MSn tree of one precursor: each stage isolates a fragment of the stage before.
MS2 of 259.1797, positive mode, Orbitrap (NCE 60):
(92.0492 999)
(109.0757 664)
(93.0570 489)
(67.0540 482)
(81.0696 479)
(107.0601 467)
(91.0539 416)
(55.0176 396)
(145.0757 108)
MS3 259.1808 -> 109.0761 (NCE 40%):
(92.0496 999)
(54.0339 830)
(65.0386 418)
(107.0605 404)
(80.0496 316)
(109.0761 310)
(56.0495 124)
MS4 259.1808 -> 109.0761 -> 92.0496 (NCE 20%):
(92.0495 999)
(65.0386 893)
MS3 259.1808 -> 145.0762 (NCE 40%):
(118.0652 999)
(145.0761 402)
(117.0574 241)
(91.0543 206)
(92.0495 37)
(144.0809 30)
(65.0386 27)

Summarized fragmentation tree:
C16H23N2O+ -(C10H14O)-> C6H9N2+ -(H3N)-> C6H6N+
C16H23N2O+ -(C7H14O)-> C9H9N2+
adduct: [M+H]+
formula: C16H22N2O
smiles: O=C(NCc1cccnc1)C1CC1C1CCCCC1
